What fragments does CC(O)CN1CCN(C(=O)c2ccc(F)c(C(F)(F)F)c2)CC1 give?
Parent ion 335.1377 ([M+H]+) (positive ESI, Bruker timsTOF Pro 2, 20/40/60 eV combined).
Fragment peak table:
LARGE (above 30% of base peak)	163.017; 191.012; 335.139
MEDIUM (5-30%)	234.054; 260.069; 274.086; 292.096; 317.128
